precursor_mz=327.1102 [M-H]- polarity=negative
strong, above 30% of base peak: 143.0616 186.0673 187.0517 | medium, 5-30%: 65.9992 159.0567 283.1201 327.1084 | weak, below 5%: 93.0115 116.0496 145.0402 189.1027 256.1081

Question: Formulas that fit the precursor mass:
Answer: C16H16N4O4 (+1.0 ppm), C17H12N8 (-3.1 ppm), C9H18F6N4S (+5.6 ppm), C16H21FO4S (+9.2 ppm); 58 CHNOPSFCl formulas within 10 ppm
Question: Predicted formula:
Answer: C16H16N4O4
Question: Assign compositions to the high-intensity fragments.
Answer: 283.1201 C15H15N4O2-; 187.0517 C10H7N2O2-; 186.0673 C10H8N3O-; 159.0567 C9H7N2O-; 143.0616 C9H7N2-
Question: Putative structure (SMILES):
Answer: CN1CC(NC(=O)c2cc(C(=O)O)nn2-c2ccccc2)CC1=O
Question: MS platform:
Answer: Bruker timsTOF Pro 2
Question: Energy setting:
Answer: 20 eV
Question: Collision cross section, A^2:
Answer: 179.0
